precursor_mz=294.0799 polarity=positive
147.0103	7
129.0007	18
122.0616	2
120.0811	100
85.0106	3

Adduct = [M+H-CH3OH]+
Neutral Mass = 325.0984
Candidate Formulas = C15H19NO5S (+1.4 ppm), C8H16F5N5OS (-2.3 ppm), C10H20ClF4N3S (-4.4 ppm); 58 CHNOPSFCl formulas within 10 ppm
Formula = C15H19NO5S
Fragments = 147.0103 C5H7O3S+; 129.0007 C5H5O2S+; 120.0811 C8H10N+
Groups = ester, amide, sulfone, methoxy, benzene ring
Name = methyl 2-[1-(1,1-dioxo-1lambda6-thiolan-3-yl)-N-methylformamido]-2-phenylacetate
Smiles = COC(=O)C(c1ccccc1)N(C)C(=O)C1CCS(=O)(=O)C1
Instrument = Bruker timsTOF Pro 2
Collision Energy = 40 eV
Ccs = 163.3
